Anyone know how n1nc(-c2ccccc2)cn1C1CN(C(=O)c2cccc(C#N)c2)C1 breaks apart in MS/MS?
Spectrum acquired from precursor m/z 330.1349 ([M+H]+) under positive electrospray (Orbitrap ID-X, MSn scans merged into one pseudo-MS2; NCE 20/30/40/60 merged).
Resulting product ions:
| m/z | rel. int. | ion |
|---|---|---|
| 51.0229 | 37 |  |
| 52.0181 | 3 | C3H2N+ |
| 65.0384 | 4 |  |
| 74.0149 | 13 | C6H2+ |
| 75.0228 | 58 | C6H3+ |
| 76.0180 | 20 |  |
| 89.0384 | 2 | C7H5+ |
| 91.0541 | 2 |  |
| 92.0493 | 4 | C6H6N+ |
| 102.0337 | 35 | C7H4N+ |
| 116.0493 | 4 | C8H6N+ |
| 120.0443 | 27 | C7H6NO+ |
| 129.0446 | 4 | C8H5N2+ |
| 130.0287 | 100 | C8H4NO+ |
| 130.0398 | 72 |  |
| 171.0552 | 3 | C10H7N2O+ |
| 172.0868 | 3 | C10H10N3+ |
| 185.0708 | 12 | C11H9N2O+ |
| 330.1346 | 53 | C19H16N5O+ |
